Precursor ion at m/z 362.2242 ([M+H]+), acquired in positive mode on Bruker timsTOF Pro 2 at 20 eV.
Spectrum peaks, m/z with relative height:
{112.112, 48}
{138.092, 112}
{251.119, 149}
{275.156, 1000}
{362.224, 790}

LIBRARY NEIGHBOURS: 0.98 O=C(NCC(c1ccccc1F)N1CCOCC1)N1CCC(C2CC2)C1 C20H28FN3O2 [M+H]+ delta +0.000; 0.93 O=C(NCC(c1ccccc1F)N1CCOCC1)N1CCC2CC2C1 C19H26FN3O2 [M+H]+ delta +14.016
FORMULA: C20H28FN3O2
FRAGMENTS: 275.156 C16H20FN2O+; 251.119 C13H16FN2O2+; 138.092 C8H12NO+
NEUTRAL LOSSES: C4H9NO (morpholine) to 275.156
GROUPS: tertiary amine, urea, benzene ring, morpholine, pyrrolidine, aryl fluoride
SMILES: O=C(NCC(c1ccccc1F)N1CCOCC1)N1CCC2CCCC21
NAME: N-[2-(2-fluorophenyl)-2-(morpholin-4-yl)ethyl]-octahydrocyclopenta[b]pyrrole-1-carboxamide
